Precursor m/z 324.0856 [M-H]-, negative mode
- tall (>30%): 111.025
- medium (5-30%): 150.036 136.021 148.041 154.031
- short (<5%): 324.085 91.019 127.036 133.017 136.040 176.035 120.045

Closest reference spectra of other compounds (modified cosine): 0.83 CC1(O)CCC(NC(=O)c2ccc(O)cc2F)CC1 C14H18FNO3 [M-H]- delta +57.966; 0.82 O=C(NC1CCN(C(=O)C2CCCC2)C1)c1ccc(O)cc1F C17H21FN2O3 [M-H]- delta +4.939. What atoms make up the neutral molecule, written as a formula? C16H14F3NO3. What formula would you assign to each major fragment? 154.031 C7H5FNO2-, 150.036 C8H5FNO-, 148.041 C8H6NO2-, 136.021 C7H3FNO-, 127.036 C7H5F2-, 111.025 C6H4FO-, 91.019 C6H3O-. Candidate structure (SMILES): C(O)(CNC(=O)c1ccc(O)cc1F)Cc1ccc(F)cc1F. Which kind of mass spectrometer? Bruker timsTOF Pro 2. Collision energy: 40 eV. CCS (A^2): 174.9.
